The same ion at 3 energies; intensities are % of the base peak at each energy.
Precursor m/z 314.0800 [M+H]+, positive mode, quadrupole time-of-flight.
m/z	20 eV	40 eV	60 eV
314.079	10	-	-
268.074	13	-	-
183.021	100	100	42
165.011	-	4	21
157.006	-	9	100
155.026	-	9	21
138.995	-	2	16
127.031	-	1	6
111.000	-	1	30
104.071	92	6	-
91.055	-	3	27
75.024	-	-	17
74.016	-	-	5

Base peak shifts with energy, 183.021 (C9H8ClO2+) first, then 157.006 (C7H6ClO2+) at the top of the ramp.
1. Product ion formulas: 268.074 C13H15ClNO3+; 183.021 C9H8ClO2+; 165.011 C9H6ClO+; 157.006 C7H6ClO2+; 155.026 C8H8ClO+; 138.995 C7H4ClO+; 111.000 C6H4Cl+; 104.071 C4H10NO2+
2. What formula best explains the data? C14H16ClNO5
3. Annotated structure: CC(C)(NC(=O)Cc1cc(Cl)c2c(c1)OCCO2)C(=O)O
